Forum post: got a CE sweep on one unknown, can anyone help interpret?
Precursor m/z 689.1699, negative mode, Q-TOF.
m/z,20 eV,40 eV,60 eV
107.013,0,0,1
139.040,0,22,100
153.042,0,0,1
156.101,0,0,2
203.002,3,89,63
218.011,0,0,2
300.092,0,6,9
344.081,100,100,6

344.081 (C14H18NO7S-) dominates at low energy and 139.040 (C7H7O3-) at high energy.
Question: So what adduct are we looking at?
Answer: [2M-H]-
Question: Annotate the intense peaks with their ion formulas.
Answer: 344.081 C14H18NO7S-; 203.002 C7H7O5S-; 139.040 C7H7O3-
Question: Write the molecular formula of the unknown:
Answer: C14H19NO7S
Question: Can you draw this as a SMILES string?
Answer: COC(=O)c1cc(S(=O)(=O)N2CCCCC2(C)C(=O)O)oc1C
Question: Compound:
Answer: 1-{[4-(methoxycarbonyl)-5-methylfuran-2-yl]sulfonyl}-2-methylpiperidine-2-carboxylic acid
